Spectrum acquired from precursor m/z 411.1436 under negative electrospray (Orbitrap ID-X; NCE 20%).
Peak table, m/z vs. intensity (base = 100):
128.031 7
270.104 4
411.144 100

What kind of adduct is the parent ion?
[M-H]-
Candidate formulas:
C15H29Cl2F3N2O3 (+0.3 ppm), C22H19F3N4O (-0.5 ppm), C17H25N4O6P (-0.7 ppm); 82 CHNOPSFCl formulas within 5 ppm
What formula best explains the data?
C22H19F3N4O
Which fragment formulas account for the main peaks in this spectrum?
128.031 C6H4F2N-
Translate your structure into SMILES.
C1(C(=O)Nc2cc(F)cc(F)c2)CCCN(c2ccnc(-c3ccc(F)cc3)n2)C1
